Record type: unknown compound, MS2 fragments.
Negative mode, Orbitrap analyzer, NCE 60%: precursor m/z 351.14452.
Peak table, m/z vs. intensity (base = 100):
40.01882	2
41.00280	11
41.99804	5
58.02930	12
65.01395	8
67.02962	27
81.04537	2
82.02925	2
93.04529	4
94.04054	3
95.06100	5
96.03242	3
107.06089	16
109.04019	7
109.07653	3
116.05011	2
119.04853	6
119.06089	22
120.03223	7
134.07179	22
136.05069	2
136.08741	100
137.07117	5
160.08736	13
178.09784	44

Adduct [M-H]- -> M = 351.14452 + 1.0073 = 352.1518 Da
Accurate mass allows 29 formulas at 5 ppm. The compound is C19H20N4O3 (-5.0 ppm, 12 rings plus double bonds).
Reading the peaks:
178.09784 C9H12N3O-, loss of C10H7NO2
160.08736 C9H10N3-, loss of C10H9NO3
136.08741 C7H10N3-, loss of C12H9NO3
134.07179 C7H8N3-, loss of C12H11NO3
119.06089 C7H7N2-, loss of C12H12N2O3
107.06089 C6H7N2-, loss of C13H12N2O3
67.02962 C3H3N2-, loss of C16H16N2O3
58.02930 C2H4NO-, loss of C17H15N3O2
41.00280 C2HO-, loss of C17H18N4O2
Bond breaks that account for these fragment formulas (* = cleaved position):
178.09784 *CC(=O)N1Cc2cc(*)nn2CC1C
136.08741 *c1cc2n(n1)CC(C)N(*)C2
134.07179 *c1cc2n(n1)CC(C)N(*)C2
In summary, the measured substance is CC1Cn2nc(C(=O)O)cc2CN1C(=O)CCc1c[nH]c2ccccc12, of composition C19H20N4O3.
